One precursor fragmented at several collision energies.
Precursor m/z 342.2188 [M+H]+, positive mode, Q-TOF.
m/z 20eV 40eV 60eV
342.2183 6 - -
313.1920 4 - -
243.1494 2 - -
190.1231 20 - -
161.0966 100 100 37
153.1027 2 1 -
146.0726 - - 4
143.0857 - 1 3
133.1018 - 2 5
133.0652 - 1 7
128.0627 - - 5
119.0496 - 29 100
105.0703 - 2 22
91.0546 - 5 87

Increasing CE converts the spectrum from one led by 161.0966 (C11H13O+) to one led by 119.0496 (C8H7O+).
From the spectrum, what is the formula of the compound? C20H27N3O2
Q: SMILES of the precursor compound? Cn1cc(C2OCCC2CNCc2cccc3c2OC(C)(C)C3)cn1
